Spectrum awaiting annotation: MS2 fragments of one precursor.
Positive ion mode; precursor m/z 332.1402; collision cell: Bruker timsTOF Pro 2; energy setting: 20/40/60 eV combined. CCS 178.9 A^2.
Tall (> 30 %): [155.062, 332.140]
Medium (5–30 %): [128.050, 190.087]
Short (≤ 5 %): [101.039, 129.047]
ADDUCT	[M+H]+
FORMULA	C20H17N3O2
SMILES	N#Cc1c(CN2C(=O)C3C4C=CC(CC4)C3C2=O)cn2ccccc12
